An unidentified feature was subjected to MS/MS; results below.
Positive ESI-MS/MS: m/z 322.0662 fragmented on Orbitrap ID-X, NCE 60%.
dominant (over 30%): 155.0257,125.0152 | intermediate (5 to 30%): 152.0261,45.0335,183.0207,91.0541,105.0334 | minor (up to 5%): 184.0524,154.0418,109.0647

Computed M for [M+H]+: 322.0662 - 1.0073 = 321.0589
Elemental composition C16H16ClNO2S (-0.3 ppm, RDBE 9), picked from 35 formulas within 5 ppm.
My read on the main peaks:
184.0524 C9H11ClNO+, loss of C7H6OS
183.0207 C9H8ClO2+, loss of C7H9NS
155.0257 C8H8ClO+, loss of C8H9NOS
152.0261 C8H7ClN+, loss of C8H10O2S
125.0152 C7H6Cl+, loss of C9H11NO2S; chlorobenzyl
91.0541 C7H7+, loss of C9H10ClNO2S; benzyl/tropylium
45.0335 C2H5O+, loss of C14H12ClNOS
Possible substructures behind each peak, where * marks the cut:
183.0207 *C(C(=O)OC)c1ccccc1Cl
155.0257 *C(=O)C(*)c1ccccc1Cl
125.0152 *C(*)c1ccccc1Cl
Structure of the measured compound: clopidogrel, C16H16ClNO2S, COC(=O)C(c1ccccc1Cl)N1CCc2sccc2C1.
Chemical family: Amino acids, peptides, and analogues
